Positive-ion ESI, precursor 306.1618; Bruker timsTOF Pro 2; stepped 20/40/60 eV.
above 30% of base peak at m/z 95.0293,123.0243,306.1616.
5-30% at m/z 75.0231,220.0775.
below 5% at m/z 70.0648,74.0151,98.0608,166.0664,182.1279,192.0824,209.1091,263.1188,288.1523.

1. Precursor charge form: [M+H]+
2. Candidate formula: C16H20FN3O2
3. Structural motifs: amide, lactam, tertiary amine, benzene ring, piperazine, aryl fluoride
4. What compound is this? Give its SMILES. O=C1CCC(CN2CCN(C(=O)c3cccc(F)c3)CC2)N1
